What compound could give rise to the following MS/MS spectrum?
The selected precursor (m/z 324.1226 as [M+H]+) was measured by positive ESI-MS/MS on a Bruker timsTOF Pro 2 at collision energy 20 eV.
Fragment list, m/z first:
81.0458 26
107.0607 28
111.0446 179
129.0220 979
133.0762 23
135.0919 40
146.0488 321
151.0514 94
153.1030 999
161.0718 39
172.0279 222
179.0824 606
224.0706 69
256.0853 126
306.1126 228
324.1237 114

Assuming [M+H]+, subtracting the adduct gives 324.1226 - 1.0073 = 323.1153 Da for the neutral.
Mass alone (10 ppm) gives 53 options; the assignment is C14H18ClN5O2, error +1.3 ppm, RDBE 8.
Product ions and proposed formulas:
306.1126 C14H17ClN5O+, loss of water (H2O)
179.0824 C9H11N2O2+, loss of C5H8ClN3
172.0279 C6H7ClN3O+, loss of C8H12N2O
153.1030 C8H13N2O+, loss of C6H6ClN3O
146.0488 C5H9ClN3+, loss of C9H10N2O2
129.0220 C5H6ClN2+, loss of C9H13N3O2
111.0446 C6H7O2+, loss of C8H12ClN5
Portions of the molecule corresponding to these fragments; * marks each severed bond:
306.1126 *CCCC(C(=O)NCc1nn(C)cc1Cl)C(*)c1cn[nH]c1
179.0824 *C(=O)C1CCCOC1c1cn[nH]c1
172.0279 *C(=O)NCc1nn(C)cc1Cl
153.1030 *C1CCCOC1c1cn[nH]c1
Hit: (2R,3R)-N-[(4-chloro-1-methyl-1H-pyrazol-3-yl)methyl]-2-(1H-pyrazol-4-yl)oxane-3-carboxamide, C14H18ClN5O2, Cn1cc(Cl)c(CNC(=O)C2CCCOC2c2cn[nH]c2)n1
